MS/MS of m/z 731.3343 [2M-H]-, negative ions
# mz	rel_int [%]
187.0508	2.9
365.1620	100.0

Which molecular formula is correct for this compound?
C20H22N4O3
Can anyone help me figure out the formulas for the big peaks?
365.1620 C20H21N4O3-
Assigned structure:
CC(C)c1nc(C2CCCN(C(=O)c3cc(=O)c4ccccc4[nH]3)C2)no1
Instrument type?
Bruker timsTOF Pro 2
CE:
40 eV
CCS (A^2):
270.6
